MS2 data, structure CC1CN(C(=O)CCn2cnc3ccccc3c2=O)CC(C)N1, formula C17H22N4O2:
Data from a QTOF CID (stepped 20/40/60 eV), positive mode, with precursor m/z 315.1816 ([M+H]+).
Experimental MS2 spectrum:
98.0976:7 104.0505:2 113.1083:4 115.1241:8 139.1238:6 141.1032:10 147.0562:73 152.1084:6 169.1344:58 201.0669:100 297.1719:5 315.1819:57
